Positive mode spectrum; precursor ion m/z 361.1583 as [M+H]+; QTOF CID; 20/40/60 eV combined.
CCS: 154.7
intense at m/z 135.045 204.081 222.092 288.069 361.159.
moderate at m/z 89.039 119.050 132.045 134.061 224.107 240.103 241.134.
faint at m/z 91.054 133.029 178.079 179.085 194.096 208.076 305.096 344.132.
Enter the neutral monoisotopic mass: 360.1508. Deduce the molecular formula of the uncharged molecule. C19H24N2O3S. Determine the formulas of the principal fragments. 288.069 C15H14NO3S+, 241.134 C15H17N2O+, 224.107 C15H14NO+, 222.092 C15H12NO+, 204.081 C15H10N+, 134.061 C8H8NO+, 132.045 C8H6NO+, 119.050 C8H7O+. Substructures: amide; sulfone; primary amine; benzene ring. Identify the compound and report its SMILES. CC(C)(C)S(=O)(=O)Cc1cccc(NC(=O)c2cccc(CN)c2)c1. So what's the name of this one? 3-(aminomethyl)-N-{3-[(2-methylpropane-2-sulfonyl)methyl]phenyl}benzamide.
